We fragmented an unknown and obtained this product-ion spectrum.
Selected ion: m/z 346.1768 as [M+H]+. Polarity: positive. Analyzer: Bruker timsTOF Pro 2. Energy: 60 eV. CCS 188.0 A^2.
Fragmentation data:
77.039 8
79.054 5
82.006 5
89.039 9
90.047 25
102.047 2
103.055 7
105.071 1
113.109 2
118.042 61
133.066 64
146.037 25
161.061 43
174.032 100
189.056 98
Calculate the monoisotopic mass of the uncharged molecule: 345.1689
Which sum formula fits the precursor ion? C18H24N3O4+
Exercise: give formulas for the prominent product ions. 189.056 C11H9O3+, 161.061 C10H9O2+, 133.066 C9H9O+, 103.055 C8H7+, 77.039 C6H5+
Fragment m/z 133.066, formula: C9H9O+
What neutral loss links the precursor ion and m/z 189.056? C7H15N3O
Hallmark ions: 77.039 = phenyl
Provide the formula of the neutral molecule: C18H23N3O4
From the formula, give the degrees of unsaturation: 9
Predicted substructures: amide, methoxy, tertiary amine, benzene ring, piperazine, furan
Structure, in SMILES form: COc1ccc2oc(C)c(C(=O)N3CCN(C(C)C(N)=O)CC3)c2c1
